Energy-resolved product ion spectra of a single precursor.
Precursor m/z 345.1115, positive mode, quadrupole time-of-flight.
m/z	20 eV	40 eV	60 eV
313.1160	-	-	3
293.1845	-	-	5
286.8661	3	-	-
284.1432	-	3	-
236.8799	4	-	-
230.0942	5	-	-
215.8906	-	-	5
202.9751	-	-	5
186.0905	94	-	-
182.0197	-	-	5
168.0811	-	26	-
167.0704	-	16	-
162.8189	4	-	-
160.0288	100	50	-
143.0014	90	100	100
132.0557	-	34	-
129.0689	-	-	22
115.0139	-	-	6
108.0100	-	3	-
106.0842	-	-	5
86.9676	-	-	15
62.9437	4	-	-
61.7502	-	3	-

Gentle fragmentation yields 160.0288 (C5H7ClN3O+) as the main ion, while stronger fragmentation makes 143.0014 (C5H4ClN2O+) the main ion.
ADDUCT	[M+H]+
FRAGMENTS	186.0905 C12H12NO+, 168.0811 C12H10N+, 160.0288 C5H7ClN3O+, 143.0014 C5H4ClN2O+, 129.0689 C10H9+
FORMULA	C17H17ClN4O2
SMILES	Cn1cc(Cl)c(C(=O)NC2(c3cccc(C#N)c3)CCOCC2)n1
NAME	4-chloro-N-[4-(3-cyanophenyl)oxan-4-yl]-1-methyl-1H-pyrazole-3-carboxamide
